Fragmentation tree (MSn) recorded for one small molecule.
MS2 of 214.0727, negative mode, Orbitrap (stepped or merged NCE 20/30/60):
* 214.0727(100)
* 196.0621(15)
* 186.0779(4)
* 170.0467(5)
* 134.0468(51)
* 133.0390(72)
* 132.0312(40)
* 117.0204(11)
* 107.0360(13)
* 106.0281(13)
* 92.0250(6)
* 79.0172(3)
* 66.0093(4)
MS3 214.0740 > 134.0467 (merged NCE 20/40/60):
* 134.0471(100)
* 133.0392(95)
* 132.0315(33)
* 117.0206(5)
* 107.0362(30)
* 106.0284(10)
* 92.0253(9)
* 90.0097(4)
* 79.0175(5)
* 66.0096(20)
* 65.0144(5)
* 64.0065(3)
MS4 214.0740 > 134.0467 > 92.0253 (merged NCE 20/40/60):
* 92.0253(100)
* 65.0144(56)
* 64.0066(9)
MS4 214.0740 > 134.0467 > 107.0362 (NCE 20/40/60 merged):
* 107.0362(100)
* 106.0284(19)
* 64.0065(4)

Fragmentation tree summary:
C10H8N5O- -(C5H4O)-> C5H4N5- -(CH2N2)-> C4H2N3-
C10H8N5O- -(C5H4O)-> C5H4N5- -(CHN)-> C4H3N4-
{"adduct": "[M-H]-", "formula": "C10H9N5O", "class": "Imidazopyrimidines / Purines and purine derivatives", "np_class": "Alkaloids; Pseudoalkaloids", "smiles": "c1coc(CNc2ncnc3nc[nH]c23)c1", "name": "kinetin", "reported_from": "Oryza sativa, Cocos nucifera"}
